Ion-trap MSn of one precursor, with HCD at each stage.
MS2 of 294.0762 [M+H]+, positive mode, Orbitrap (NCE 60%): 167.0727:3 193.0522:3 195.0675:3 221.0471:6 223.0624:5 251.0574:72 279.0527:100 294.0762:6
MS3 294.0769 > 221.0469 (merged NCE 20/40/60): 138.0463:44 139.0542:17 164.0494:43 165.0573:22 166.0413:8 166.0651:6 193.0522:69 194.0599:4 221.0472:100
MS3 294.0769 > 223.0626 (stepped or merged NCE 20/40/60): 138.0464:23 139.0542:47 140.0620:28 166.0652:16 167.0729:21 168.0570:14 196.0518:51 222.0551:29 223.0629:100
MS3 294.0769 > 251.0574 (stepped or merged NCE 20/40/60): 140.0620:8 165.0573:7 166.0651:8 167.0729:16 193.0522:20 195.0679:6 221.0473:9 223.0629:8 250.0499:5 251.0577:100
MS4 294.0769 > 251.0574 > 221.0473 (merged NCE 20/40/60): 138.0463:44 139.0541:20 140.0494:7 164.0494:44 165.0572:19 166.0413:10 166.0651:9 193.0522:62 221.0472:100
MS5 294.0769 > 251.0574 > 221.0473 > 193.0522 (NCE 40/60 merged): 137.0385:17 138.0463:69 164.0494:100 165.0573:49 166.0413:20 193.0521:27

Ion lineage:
C17H12NO4+ -(C3H5O2)-> C14H7NO2+
C17H12NO4+ -(C3H3O2)-> C14H9NO2+
C17H12NO4+ -(C2H3O)-> C15H9NO3+ -(CH2O)-> C14H7NO2+ -(CO)-> C13H7NO+
- What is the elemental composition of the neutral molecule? C17H11NO4
- Biosynthetic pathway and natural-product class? Alkaloids; Tyrosine alkaloids
- 2D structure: COc1cccc2c1cc1c3c(cc4c(c32)OCO4)C(=O)N1
- Compound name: Aristololactam
- What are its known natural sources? Aristolochia debilis, Aristolochia manshuriensis, Aristolochia chilensis, Aristolochia tubiflora, among others
